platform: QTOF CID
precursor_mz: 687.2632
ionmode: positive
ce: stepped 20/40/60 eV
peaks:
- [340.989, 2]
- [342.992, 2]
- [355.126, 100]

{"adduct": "[2M+Na]+", "formula": "C17H20N2O5", "fragments": "355.126 C17H20N2NaO5+"}
